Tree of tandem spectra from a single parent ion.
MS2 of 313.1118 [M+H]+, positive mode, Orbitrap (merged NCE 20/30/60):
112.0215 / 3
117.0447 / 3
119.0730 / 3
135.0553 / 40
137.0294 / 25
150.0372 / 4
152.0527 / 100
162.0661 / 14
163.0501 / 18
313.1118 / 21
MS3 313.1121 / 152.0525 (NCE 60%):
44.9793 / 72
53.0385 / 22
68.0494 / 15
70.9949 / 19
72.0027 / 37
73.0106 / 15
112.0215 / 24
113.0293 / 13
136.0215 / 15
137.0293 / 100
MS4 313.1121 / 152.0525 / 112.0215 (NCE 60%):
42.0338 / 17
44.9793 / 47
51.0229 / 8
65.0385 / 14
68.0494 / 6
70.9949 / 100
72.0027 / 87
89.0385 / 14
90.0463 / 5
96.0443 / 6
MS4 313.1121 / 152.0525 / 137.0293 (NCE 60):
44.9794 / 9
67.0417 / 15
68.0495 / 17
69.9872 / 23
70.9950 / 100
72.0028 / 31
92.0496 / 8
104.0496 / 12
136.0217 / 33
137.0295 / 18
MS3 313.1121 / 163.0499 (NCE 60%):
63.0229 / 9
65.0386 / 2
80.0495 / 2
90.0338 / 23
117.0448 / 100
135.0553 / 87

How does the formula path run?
C16H17N4OS+, minus C8H7N3O gives C8H10NS+, minus C3H4 gives C5H6NS+
C16H17N4OS+, minus C8H7N3O gives C8H10NS+, minus CH3 gives C7H7NS+
FORMULA: C16H16N4OS
SMILES: Cc1csc(C2CCCN2C(=O)c2ccc3cc[nH]c3n2)n1
